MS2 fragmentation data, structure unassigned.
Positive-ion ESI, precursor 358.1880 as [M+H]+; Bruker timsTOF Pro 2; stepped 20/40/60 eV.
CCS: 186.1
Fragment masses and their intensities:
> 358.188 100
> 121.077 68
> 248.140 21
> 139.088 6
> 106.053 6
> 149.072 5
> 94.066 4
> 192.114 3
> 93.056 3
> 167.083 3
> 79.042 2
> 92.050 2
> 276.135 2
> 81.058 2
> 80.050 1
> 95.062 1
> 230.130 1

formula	C18H23N5O3
smiles	N1(C(=O)c2cc(N(C)C)ccn2)CCOC(C)C1c1nc(C2CC2)no1
